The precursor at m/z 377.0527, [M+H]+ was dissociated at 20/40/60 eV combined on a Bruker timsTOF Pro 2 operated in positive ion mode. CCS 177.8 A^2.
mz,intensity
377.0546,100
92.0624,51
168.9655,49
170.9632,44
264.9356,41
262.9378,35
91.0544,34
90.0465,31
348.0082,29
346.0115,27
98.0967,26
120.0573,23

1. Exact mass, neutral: 376.0456
2. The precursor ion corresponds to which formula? C14H22BrN2O3S+
3. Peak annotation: 262.9378 C8H8BrO3S+, 168.9655 C7H6Br+, 92.0624 C7H8+
4. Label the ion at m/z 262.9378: C8H8BrO3S+
5. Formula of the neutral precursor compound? C14H21BrN2O3S
6. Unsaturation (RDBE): 5
7. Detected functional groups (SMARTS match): methoxy, secondary amine, sulfonamide, benzene ring, pyrrolidine, aryl bromide
8. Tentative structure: CNCC1CCCN1S(=O)(=O)c1cc(Br)c(C)cc1OC
